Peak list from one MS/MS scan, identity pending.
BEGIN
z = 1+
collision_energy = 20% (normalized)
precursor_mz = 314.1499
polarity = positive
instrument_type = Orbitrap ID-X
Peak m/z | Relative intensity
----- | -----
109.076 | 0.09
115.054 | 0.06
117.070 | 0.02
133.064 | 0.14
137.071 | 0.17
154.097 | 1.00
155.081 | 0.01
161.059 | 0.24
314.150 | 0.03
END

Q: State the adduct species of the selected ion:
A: [M+H]+
Q: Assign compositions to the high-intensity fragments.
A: 161.059 C10H9O2+, 154.097 C7H12N3O+, 137.071 C7H9N2O+, 133.064 C9H9O+, 115.054 C9H7+, 109.076 C6H9N2+
Q: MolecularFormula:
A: C17H19N3O3
Q: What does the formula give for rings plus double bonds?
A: 10
Q: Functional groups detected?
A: carboxylic acid, amide, benzene ring, pyrazole
Q: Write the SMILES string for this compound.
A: c12ccccc1C(C(=O)O)CC2NC(=O)Cc1ccn(CC)n1
